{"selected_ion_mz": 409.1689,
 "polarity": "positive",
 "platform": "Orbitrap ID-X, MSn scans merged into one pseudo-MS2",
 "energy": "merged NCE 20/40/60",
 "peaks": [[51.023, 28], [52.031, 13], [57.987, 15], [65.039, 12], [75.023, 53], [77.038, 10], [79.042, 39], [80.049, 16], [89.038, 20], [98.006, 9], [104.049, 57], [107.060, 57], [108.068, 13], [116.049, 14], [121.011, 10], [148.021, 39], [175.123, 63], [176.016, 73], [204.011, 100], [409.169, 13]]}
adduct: [M+H]+
formula: C22H24N4O2S
fragments: 204.011 C10H6NO2S+, 176.016 C9H6NOS+, 175.123 C11H15N2+, 107.060 C6H7N2+, 104.049 C7H6N+
rdbe: 13
smiles: CN(CC1CCN(c2ccncc2)CC1)C(=O)c1cccc(Oc2nccs2)c1
